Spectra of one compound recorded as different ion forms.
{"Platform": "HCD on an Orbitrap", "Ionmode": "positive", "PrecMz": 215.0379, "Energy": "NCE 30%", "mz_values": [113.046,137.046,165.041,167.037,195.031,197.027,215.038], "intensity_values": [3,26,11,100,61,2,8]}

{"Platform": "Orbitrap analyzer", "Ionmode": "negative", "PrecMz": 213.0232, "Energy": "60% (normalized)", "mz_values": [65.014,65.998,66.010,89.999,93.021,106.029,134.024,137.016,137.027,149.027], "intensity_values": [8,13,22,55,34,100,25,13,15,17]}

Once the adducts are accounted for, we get 214.0306 from 215.0379 as [M+H]+; 214.0305 from 213.0232 as [M-H]-.
1. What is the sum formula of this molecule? C7H4F2N4O2
2. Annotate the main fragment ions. from the [M-H]- precursor, 149.027 C6H2FN4-, 134.024 C5H2N4O-
3. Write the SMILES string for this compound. O=C(O)c1cnc2ncnn2c1C(F)F
